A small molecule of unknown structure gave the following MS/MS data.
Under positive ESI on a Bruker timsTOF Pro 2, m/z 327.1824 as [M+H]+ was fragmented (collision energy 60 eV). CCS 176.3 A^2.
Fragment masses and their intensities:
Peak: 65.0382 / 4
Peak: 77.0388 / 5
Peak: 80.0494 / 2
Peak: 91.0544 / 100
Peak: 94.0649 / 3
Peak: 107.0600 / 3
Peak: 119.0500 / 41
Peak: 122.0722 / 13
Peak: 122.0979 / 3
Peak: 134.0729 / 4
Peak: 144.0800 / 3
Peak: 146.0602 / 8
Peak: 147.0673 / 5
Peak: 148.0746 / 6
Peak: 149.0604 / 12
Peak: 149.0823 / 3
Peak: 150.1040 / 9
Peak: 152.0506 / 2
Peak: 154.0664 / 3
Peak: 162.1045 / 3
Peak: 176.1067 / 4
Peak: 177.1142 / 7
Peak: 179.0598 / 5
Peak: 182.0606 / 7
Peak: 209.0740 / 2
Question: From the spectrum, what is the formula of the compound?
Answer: C18H22N4O2
Question: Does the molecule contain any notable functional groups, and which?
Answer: amide; methoxy; aniline nitrogen; benzene ring
Question: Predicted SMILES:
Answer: CCNc1cc2c(nn1)CCN(C(=O)c1ccccc1COC)C2
